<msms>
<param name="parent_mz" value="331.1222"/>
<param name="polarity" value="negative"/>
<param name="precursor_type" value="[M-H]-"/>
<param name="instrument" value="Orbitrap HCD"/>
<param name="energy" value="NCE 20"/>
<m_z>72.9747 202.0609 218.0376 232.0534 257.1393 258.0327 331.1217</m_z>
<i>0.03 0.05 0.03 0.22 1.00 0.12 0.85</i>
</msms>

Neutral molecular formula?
C16H20N4O2S
Any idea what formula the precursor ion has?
C16H19N4O2S-
What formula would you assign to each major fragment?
258.0327 C12H8N3O2S-, 232.0534 C11H10N3OS-
Precursor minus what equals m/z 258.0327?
C4H11N
Any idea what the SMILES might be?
S(CC(=O)NC(C)(C)C)c1nc(=O)c(-c2ccccc2)c(N)[nH]1
